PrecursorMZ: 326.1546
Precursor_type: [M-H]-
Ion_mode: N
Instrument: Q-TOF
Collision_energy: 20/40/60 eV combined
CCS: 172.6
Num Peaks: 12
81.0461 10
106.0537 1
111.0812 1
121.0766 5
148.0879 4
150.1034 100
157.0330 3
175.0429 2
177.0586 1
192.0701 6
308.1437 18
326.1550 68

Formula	C15H25N3O3S
Smiles	CC1(C)CCOC1CS(=O)(=O)N1CCCC(c2ccn[nH]2)C1
Name	1-[(3,3-dimethyloxolan-2-yl)methanesulfonyl]-3-(1H-pyrazol-5-yl)piperidine
